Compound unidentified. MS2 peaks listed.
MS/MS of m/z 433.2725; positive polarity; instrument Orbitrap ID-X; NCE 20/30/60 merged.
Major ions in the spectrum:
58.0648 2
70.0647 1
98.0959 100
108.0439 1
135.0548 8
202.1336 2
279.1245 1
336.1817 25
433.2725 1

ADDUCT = [M+H]+
FORMULA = C25H32N6O
NAME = MELK-8a
SMILES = CN1CCN(c2ccc(-n3cc(-c4ccncc4OCC4CCNCC4)cn3)cc2)CC1
